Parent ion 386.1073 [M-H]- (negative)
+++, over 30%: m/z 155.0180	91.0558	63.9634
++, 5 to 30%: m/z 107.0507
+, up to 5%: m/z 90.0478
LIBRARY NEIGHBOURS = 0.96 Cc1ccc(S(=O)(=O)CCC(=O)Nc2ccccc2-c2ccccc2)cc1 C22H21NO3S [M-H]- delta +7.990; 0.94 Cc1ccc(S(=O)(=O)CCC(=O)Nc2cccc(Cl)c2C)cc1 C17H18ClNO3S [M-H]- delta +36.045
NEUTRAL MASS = 387.1140
FORMULA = C20H21NO5S
SMILES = Cc1ccc(S(=O)(=O)Cc2ccc(C(=O)N3CCCC3C(=O)O)cc2)cc1
NAME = (2R)-1-{4-[(4-methylbenzenesulfonyl)methyl]benzoyl}pyrrolidine-2-carboxylic acid
INSTRUMENT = Bruker timsTOF Pro 2
COLLISION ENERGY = 60 eV
CCS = 184.2
